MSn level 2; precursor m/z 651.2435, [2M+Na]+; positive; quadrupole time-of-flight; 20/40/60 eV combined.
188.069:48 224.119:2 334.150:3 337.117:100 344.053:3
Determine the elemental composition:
C17H18N2O4
Propose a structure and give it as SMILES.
CC(C)c1cccc(C(=O)N2CCc3occc3C2C(=O)O)n1
